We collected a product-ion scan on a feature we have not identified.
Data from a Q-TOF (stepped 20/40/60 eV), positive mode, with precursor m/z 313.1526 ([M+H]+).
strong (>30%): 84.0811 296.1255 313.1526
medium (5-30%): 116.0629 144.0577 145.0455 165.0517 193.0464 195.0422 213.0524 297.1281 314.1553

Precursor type [M+H]+; M(neutral) = 313.1526 - 1.0073 = 312.1453 Da.
The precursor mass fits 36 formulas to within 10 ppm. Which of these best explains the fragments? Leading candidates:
C11H25N2O6P +1.0 ppm, 85%
C16H19F3N2O +1.2 ppm, 88%
C13H26ClFN2OS +4.8 ppm, 81%
C12H26FN2O2PS +5.3 ppm, 77%
Final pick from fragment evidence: C16H19F3N2O, at +1.2 ppm, RDBE 7.
Product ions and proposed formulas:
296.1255 C16H17F3NO+, loss of ammonia (H3N)
213.0524 C11H8F3O+, loss of C5H12N2
195.0422 C11H6F3+, loss of C5H14N2O
193.0464 C11H7F2O+, loss of C5H13FN2
144.0577 C10H8O+, loss of C6H12F3N2
84.0811 C5H10N+, loss of C11H10F3NO
Substructure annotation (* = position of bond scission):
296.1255 *CC1CCCN1C(=O)C1CC1c1cccc(C(F)(F)F)c1
213.0524 *C(=O)C1CC1c1cccc(C(F)(F)F)c1
144.0577 *C(=O)C1CC1c1cccc(*)c1
Assigned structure NCC1CCCN1C(=O)C1CC1c1cccc(C(F)(F)F)c1; molecular formula C16H19F3N2O.
